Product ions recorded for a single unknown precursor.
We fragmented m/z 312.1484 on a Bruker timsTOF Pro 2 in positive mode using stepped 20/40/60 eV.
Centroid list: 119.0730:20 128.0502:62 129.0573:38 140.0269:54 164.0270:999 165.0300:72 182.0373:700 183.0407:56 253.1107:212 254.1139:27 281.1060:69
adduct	[M+H]+
formula	C15H22ClN3O2
smiles	c1(Cl)ccc(NCC)c(C(=O)NC(C(=O)NC)C(C)C)c1
name	2-{[5-chloro-2-(ethylamino)phenyl]formamido}-N,3-dimethylbutanamide
